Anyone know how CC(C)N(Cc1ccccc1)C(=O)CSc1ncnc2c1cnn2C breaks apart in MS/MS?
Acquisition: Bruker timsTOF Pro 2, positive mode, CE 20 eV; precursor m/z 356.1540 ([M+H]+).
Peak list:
[207.0343,100]  [150.1283,15]  [209.0305,5]  [356.1548,5]  [179.0391,3]  [91.0546,3]
Collision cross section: 184.8
